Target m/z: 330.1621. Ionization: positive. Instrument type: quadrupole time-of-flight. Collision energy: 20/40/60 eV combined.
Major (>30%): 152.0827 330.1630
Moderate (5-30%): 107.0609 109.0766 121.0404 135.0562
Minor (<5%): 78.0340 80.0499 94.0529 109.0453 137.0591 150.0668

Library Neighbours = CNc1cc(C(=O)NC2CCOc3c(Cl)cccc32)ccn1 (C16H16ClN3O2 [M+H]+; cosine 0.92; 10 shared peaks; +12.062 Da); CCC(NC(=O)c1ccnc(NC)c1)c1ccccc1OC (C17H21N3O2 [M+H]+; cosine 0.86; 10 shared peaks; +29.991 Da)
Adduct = [M+H]+
Neutral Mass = 329.1540
Formula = C18H20FN3O2
Smiles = c1nc(NC)ccc1C(=O)NC1(c2ccc(F)cc2)CCOCC1
Name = N-[4-(4-fluorophenyl)oxan-4-yl]-6-(methylamino)pyridine-3-carboxamide
